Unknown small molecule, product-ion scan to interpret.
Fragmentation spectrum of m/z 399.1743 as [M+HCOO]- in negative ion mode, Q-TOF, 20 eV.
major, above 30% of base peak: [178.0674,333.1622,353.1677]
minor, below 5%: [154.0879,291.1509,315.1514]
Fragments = 353.1677 C18H23F2N2O3-, 333.1622 C18H22FN2O3-, 291.1509 C16H20FN2O2-, 178.0674 C10H9FNO-
Neutral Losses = CH2O2 (formic acid from the adduct) to 353.1677
Formula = C18H24F2N2O3
Groups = amide, benzene ring, aryl fluoride
Name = N-[2-carbamoyl-1-(oxan-4-yl)ethyl]-3-(2,4-difluorophenyl)butanamide
Smiles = c1(C(C)CC(=O)NC(CC(N)=O)C2CCOCC2)ccc(F)cc1F
